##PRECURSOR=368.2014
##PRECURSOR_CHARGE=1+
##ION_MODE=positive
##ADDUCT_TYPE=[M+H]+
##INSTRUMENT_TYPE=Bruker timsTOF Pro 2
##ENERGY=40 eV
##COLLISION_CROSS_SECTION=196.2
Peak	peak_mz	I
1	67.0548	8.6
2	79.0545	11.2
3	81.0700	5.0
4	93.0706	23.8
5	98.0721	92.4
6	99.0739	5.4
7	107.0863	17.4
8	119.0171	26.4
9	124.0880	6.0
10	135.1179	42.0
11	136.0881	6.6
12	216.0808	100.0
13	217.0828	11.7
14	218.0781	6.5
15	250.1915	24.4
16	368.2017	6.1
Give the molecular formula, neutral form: C18H29N3O3S
Annotation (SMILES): Cc1cc(NC(=O)CCCC2CCCCC2)n(C2CCS(=O)(=O)C2)n1
